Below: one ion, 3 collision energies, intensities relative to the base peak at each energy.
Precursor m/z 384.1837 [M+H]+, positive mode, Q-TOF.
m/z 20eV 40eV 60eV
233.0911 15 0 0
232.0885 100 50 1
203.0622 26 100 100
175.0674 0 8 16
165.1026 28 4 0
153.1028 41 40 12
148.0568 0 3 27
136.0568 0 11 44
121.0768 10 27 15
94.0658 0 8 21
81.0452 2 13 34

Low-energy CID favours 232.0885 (C12H11FN3O+), whereas high-energy CID favours 203.0622 (C11H8FN2O+).
Question: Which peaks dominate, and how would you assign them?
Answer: 232.0885 C12H11FN3O+; 203.0622 C11H8FN2O+; 175.0674 C10H8FN2+; 165.1026 C9H13N2O+; 153.1028 C8H13N2O+; 81.0452 C4H5N2+
Question: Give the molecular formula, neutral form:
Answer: C20H22FN5O2
Question: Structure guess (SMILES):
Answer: Cc1c(C(=O)NCC2CCCOC2c2cn[nH]c2)cnn1-c1ccc(F)cc1
